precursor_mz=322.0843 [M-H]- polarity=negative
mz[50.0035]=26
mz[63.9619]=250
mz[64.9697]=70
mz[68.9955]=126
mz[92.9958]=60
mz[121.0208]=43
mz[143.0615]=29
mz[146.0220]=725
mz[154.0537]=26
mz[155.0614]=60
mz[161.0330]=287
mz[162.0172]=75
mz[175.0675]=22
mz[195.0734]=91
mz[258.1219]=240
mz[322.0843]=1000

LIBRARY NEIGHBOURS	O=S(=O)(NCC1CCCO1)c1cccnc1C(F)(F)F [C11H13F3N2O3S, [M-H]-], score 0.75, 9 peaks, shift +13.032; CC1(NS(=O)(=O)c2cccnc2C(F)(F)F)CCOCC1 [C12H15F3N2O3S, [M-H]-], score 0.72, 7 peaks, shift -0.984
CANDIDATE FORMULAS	C12H16F3N3O2S (+0.1 ppm), C10H13N9O2S (+0.9 ppm), C14H20ClF2NOS (-2.0 ppm), C9H18ClN7O2S (-4.8 ppm), C10H21F3NO3PS (-5.0 ppm); 29 CHNOPSFCl formulas within 5 ppm
FORMULA	C12H16F3N3O2S
FRAGMENTS	146.0220 C6H3F3N-; 68.9955 CF3-; 63.9619 O2S-
RDBE	5
SMILES	CN1CCC(NS(=O)(=O)c2cccnc2C(F)(F)F)CC1
INSTRUMENT	Orbitrap ID-X, MSn scans merged into one pseudo-MS2
COLLISION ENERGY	merged NCE 20/40/45/60
